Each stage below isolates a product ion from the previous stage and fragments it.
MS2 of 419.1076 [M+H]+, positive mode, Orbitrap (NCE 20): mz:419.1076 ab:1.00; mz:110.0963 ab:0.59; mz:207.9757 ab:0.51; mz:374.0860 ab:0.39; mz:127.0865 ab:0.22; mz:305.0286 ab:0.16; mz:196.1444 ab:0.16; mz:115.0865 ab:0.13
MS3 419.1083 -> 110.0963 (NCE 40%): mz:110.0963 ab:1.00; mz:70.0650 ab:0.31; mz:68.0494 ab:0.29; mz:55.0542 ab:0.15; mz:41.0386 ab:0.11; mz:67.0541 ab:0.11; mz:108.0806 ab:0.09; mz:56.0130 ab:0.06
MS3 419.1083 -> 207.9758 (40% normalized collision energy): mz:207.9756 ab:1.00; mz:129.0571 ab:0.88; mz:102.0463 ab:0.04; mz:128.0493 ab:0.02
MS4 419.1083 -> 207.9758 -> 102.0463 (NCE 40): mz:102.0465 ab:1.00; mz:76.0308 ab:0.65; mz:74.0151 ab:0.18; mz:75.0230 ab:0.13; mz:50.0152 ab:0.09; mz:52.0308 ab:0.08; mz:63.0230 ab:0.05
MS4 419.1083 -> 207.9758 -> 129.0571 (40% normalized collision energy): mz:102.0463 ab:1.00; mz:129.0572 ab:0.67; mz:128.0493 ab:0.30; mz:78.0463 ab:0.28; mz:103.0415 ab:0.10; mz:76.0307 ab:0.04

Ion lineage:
C19H24BrN4O2+ -(C12H12BrN3O2)-> C7H12N+
Chemical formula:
C19H23BrN4O2
Connectivity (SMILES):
NC(=O)C1CCCN1C1CCN(C(=O)c2cc3c(Br)cccc3[nH]2)CC1
